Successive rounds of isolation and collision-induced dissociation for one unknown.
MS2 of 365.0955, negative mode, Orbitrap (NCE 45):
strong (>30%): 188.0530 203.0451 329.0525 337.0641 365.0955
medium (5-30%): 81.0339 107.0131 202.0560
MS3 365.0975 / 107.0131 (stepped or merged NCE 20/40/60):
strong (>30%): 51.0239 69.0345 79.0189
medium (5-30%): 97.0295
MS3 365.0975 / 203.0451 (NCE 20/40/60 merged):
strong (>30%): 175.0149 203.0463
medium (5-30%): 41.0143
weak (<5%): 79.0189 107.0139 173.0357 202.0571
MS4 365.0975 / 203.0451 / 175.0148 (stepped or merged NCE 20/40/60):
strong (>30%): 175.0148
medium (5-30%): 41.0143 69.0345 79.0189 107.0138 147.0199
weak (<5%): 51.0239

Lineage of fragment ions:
C20H17N2O3S-, minus C14H14N2OS gives C6H3O2-
Which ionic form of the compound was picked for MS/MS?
[M-H]-
Which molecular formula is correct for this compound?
C20H18N2O3S
Predicted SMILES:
Cc1ccc(-c2csc(NC(=O)c3ccc4c(c3)OCCO4)n2)c(C)c1
